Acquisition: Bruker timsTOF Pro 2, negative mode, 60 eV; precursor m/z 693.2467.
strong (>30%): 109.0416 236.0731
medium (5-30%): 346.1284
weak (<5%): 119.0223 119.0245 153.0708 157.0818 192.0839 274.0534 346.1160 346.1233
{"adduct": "[2M-H]-", "formula": "C20H17N3O3", "fragments": "236.0731 C15H10NO2-, 109.0416 C5H5N2O-", "smiles": "c1nccc(O)c1NC(=O)CNC(=O)c1ccc(-c2ccccc2)cc1", "name": "2-({[1,1'-biphenyl]-4-yl}formamido)-N-(4-hydroxypyridin-3-yl)acetamide"}
